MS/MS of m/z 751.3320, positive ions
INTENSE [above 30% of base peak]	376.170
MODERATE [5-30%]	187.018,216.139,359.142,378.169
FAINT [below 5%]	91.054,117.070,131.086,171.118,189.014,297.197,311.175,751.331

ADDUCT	[2M+H]+
FORMULA	C19H25N3O3S
PRECURSOR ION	C38H51N6O6S2+
DIAGNOSTIC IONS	91.054 = benzyl/tropylium
RDBE	9
SMILES	Cn1cc(S(N)(=O)=O)cc1C(=O)N1CCC(CCc2ccccc2)CC1
INSTRUMENT	Bruker timsTOF Pro 2
COLLISION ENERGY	stepped 20/40/60 eV
CCS	278.6
